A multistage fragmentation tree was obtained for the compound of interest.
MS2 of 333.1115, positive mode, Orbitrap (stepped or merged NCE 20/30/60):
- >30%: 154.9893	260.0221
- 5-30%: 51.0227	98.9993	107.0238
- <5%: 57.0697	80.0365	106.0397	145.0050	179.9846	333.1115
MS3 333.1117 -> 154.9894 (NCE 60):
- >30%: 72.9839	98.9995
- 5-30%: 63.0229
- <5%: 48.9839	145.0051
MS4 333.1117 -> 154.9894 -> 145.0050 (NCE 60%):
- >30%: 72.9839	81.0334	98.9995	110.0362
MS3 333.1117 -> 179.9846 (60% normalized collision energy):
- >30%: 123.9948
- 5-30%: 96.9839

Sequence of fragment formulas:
C16H18ClN4O2+ -(C8H15N3)-> C8H3ClNO2+
Selected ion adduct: [M+H]+. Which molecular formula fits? C16H17ClN4O2. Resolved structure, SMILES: CC(C)CNC(=O)c1ccc(NC(=O)c2ccnnc2)cc1Cl.
